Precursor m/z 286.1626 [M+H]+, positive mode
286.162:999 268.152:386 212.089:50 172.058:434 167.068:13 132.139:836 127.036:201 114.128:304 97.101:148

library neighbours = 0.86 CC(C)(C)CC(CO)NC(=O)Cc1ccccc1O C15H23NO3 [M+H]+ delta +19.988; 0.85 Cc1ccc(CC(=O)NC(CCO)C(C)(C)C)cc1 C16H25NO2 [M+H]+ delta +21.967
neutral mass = 285.1540
formula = C15H21F2NO2
fragments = 268.152 C15H20F2NO+, 212.089 C11H12F2NO+, 172.058 C8H8F2NO+, 132.139 C7H18NO+, 127.036 C7H5F2+, 114.128 C7H16N+, 97.101 C7H13+
groups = amide, alcohol, benzene ring, aryl fluoride
smiles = CC(C)(C)CC(CO)NC(=O)Cc1ccc(F)c(F)c1
instrument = Bruker timsTOF Pro 2
collision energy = 20 eV
ccs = 165.5
